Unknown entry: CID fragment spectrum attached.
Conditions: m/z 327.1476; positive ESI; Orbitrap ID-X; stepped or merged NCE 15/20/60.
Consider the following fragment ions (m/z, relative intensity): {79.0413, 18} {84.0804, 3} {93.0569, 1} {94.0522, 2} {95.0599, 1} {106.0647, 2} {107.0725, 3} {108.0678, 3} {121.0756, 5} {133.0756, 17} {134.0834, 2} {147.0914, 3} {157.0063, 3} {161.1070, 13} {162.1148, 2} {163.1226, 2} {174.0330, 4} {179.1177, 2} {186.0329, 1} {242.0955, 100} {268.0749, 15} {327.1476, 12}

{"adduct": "[M+H]+", "precursor_ion": "C14H23N4O3S+", "formula": "C14H22N4O3S", "rdbe": "6", "groups": "sulfonamide, urea, pyridine, piperidine", "smiles": "CC(C)NC(=O)NS(=O)(=O)c1cnccc1N1CCCCC1"}
